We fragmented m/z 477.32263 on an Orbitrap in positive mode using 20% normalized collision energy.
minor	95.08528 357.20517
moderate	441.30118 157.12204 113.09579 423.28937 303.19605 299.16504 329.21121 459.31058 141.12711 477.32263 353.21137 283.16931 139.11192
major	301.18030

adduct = [M+H-H2O]+
neutral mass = 494.3244
formula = C28H46O7
fragments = 441.30118 C28H41O4+; 423.28937 C28H39O3+; 301.18030 C19H25O3+; 157.12204 C9H17O2+; 113.09579 C7H13O+
class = Lipids and lipid-like molecules > Steroids and steroid derivatives > Bile acids, alcohols and derivatives
np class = Terpenoids / Steroids
smiles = CC(CC(O)C(C)(O)C1CCC2(O)C3=CC(=O)C4CC(O)C(O)CC4(C)C3CCC12C)C(C)(C)O
name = Makisteron-A
reported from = Taxus cuspidata, Rhaponticum carthamoides, Tinospora hainanensis and others
